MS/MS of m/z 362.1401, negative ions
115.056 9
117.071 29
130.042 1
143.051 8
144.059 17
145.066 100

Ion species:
[M-H]-
Formula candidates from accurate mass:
C22H21NO4 (+0.9 ppm), C9H26ClN7O4S (+5.0 ppm), C9H21ClF3N9O (-9.9 ppm); 79 CHNOPSFCl formulas within 10 ppm
Formula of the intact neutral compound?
C22H21NO4
Write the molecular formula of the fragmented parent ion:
C22H20NO4-
Fragment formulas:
145.066 C10H9O-, 144.059 C10H8O-, 143.051 C10H7O-, 117.071 C9H9-, 115.056 C9H7-
Identify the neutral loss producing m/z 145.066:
C12H11NO3
Compound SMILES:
Cc1cc2cc(C(=O)N3CC(C(=O)O)C(c4ccccc4)C3)oc2cc1C
Proposed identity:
(3S,4R)-1-(5,6-dimethyl-1-benzofuran-2-carbonyl)-4-phenylpyrrolidine-3-carboxylic acid
Which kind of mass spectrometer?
Bruker timsTOF Pro 2
Collision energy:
60 eV
CCS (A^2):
202.3
